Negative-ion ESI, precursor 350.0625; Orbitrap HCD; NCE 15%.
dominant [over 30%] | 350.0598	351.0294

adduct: [M+Cl]-
candidate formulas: C15H11F2N5O (-0.2 ppm), C17H17NO3S (+0.6 ppm), C10H23ClN3O2PS (-1.9 ppm), C12H20F3NOS2 (-2.4 ppm), C17H15ClFN3 (-2.4 ppm); 24 CHNOPSFCl formulas within 5 ppm
formula: C17H17NO3S
precursor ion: C17H17ClNO3S-
